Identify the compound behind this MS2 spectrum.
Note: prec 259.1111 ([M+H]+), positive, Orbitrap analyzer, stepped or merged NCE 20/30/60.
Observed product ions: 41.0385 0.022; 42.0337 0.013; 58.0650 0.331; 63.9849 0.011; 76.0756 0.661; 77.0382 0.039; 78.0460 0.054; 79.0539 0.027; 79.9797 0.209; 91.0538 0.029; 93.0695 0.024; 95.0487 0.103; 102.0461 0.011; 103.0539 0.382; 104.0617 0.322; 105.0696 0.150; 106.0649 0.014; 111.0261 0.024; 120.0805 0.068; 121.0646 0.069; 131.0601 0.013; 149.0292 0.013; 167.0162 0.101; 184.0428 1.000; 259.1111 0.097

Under [M+H]+, neutral M equals 259.1111 - 1.0073 = 258.1038 Da.
Candidates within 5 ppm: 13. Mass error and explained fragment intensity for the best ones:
C11H18N2O3S 0.0 ppm, 100%
C9H12F2N6O -0.9 ppm, 90%
C6H19ClN6OS +3.4 ppm, 60%
C12H11FN6 +3.5 ppm, 70%
C9H12F2N6O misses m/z 79.9797; C11H18N2O3S gets it as H2NO2S+.
With 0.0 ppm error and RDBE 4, C11H18N2O3S fits the fragments better than the alternatives.
Fragment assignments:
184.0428 C8H10NO2S+, loss of C3H9NO
105.0696 C8H9+, loss of C3H10N2O3S
104.0617 C8H8+, loss of C3H11N2O3S
103.0539 C8H7+, loss of C3H12N2O3S
79.9797 H2NO2S+, loss of C11H17NO
76.0756 C3H10NO+, loss of C8H9NO2S
58.0650 C3H8N+, loss of C8H11NO3S
These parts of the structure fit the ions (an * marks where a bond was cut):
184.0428 *C(C)c1cccc(S(N)(=O)=O)c1
105.0696 *c1cccc(C(*)C)c1
104.0617 *c1cccc(C(*)C)c1
103.0539 *c1cccc(C(*)C)c1
The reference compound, CC(O)CNC(C)c1cccc(S(N)(=O)=O)c1, has the formula C11H18N2O3S.
Isomeric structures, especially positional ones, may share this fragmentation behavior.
